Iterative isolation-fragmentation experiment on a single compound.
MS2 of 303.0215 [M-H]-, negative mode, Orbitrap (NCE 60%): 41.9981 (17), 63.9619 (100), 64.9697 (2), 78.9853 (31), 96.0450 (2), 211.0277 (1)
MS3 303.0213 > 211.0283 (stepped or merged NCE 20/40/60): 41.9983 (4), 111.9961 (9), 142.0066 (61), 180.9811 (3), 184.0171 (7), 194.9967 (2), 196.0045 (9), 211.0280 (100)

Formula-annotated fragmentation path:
C11H12ClN2O4S- -(C2H4O2S)-> C9H8ClN2O2-
- Identify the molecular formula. C11H13ClN2O4S
- Deduced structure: COc1ncc(C(=O)NC2CCS(=O)(=O)C2)cc1Cl
